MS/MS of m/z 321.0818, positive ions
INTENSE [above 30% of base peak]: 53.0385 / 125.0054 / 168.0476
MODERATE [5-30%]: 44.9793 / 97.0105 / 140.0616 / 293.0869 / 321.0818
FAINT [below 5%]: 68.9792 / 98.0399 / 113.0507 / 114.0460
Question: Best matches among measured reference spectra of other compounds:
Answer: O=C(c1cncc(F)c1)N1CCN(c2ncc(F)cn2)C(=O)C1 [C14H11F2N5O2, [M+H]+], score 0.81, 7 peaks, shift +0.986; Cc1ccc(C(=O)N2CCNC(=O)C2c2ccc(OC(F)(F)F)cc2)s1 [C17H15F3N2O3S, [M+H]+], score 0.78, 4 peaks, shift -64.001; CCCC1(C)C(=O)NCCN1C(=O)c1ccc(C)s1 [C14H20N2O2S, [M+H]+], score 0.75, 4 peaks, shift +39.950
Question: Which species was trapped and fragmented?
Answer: [M+H]+
Question: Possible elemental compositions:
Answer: C12H16O10 (+0.6 ppm), C14H13FN4O2S (+0.6 ppm), C13H15ClF2N2O3 (+1.9 ppm), C9H8F4N8O (-3.7 ppm); 36 CHNOPSFCl formulas within 5 ppm
Question: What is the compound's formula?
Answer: C14H13FN4O2S
Question: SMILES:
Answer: Cc1csc(C(=O)N2CCN(c3ncc(F)cn3)C(=O)C2)c1
Question: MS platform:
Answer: Orbitrap ID-X, MSn scans merged into one pseudo-MS2
Question: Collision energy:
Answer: merged NCE 20/30/40/60
